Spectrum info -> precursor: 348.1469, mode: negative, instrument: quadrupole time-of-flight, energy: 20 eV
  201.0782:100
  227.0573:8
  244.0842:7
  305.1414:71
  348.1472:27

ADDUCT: [M-H]-
NEUTRAL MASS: 349.1539
FORMULA: C19H19N5O2
PRECURSOR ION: C19H18N5O2-
FRAGMENTS: 305.1414 C18H17N4O-; 244.0842 C11H10N5O2-; 227.0573 C11H7N4O2-; 201.0782 C10H9N4O-
RDBE: 13
SMILES: NC(=O)Nc1cccc(C(=O)Nc2ccnn2CCc2ccccc2)c1
NAME: 3-(carbamoylamino)-N-[1-(2-phenylethyl)-1H-pyrazol-5-yl]benzamide
